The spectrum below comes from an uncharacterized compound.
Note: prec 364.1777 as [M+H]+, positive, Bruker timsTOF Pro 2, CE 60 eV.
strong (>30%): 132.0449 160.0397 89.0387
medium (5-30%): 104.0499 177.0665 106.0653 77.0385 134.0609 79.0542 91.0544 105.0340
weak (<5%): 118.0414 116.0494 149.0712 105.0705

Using [M+H]+, the arithmetic 364.1777 - 1.0073 gives 363.1704 Da for M.
Formula: C20H21N5O2, +2.5 ppm, RDBE 13 (one of 57 candidates at 10 ppm).
Explaining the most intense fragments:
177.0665 C9H9N2O2+, loss of C11H13N3
160.0397 C9H6NO2+, loss of C11H16N4
132.0449 C8H6NO+, loss of C12H16N4O
104.0499 C7H6N+, loss of C13H16N4O2
89.0387 C7H5+, loss of C13H17N5O2
Bond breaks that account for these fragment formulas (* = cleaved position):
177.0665 *C(=O)c1ccc(CNC(N)=O)cc1
160.0397 *C(=O)NCc1ccc(C(*)=O)cc1
The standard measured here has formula C20H21N5O2 and structure NC(=O)NCc1ccc(C(=O)NCc2ccc(Cn3cccn3)cc2)cc1.
